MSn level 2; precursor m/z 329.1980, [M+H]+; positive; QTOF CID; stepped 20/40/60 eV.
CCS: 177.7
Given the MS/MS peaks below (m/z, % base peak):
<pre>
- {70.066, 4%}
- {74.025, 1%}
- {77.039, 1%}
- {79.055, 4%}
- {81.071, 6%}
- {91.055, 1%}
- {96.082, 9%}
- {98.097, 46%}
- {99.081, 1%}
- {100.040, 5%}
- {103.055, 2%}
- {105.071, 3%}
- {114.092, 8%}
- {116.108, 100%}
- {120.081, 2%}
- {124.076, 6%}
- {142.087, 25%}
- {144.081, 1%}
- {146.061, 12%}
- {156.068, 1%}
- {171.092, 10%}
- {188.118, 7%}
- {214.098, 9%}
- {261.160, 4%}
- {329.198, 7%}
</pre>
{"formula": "C18H24N4O2", "smiles": "CC1CC(O)CCN1C(=O)NCc1cccc(Cn2cccn2)c1"}
